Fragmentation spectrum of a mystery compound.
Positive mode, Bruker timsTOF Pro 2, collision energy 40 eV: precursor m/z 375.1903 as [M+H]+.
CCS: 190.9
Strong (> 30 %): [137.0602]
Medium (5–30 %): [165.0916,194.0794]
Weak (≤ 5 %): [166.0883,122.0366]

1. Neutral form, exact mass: 374.1817
2. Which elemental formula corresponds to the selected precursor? C18H26F3N2O3+
3. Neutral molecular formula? C18H25F3N2O3
4. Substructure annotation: amide; methoxy; tertiary amine; benzene ring; piperidine; trifluoromethyl
5. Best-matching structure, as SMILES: CCOc1ccc(CNC(=O)C2CCN(CC(F)(F)F)CC2)cc1OC
